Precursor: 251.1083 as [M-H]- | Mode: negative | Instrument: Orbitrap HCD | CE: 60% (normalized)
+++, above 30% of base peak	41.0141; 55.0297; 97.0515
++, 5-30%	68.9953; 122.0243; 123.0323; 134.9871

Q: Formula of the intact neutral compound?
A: C10H16N6S
Q: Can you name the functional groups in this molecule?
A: nitrile, guanidine, thioether, imidazole
Q: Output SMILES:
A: CN=C(NC#N)NCCSCc1nc[nH]c1C
Q: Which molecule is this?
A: cimetidine
